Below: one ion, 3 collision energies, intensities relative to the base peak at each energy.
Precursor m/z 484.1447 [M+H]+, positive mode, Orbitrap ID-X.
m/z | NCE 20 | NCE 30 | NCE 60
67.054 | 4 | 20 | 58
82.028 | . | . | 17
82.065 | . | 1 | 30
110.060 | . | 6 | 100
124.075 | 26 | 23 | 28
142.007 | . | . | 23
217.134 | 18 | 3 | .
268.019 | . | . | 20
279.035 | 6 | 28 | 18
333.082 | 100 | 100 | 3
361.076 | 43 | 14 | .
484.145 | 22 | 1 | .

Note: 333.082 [C15H14FN4O2S+] is the top peak at low CE, replaced by 110.060 [C6H8NO+] once the energy is high.
Which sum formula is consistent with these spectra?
C23H22FN5O4S
Structure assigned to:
1-{5-[(4-FLUOROPHENYL)CARBAMOYL]-1,3,4-THIADIAZOLE-2-CARBONYL}-N-(4-METHOXYPHENYL)PIPERIDINE-4-CARBOXAMIDE
Any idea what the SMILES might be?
COc1ccc(NC(=O)C2CCN(C(=O)c3nnc(C(=O)Nc4ccc(F)cc4)s3)CC2)cc1
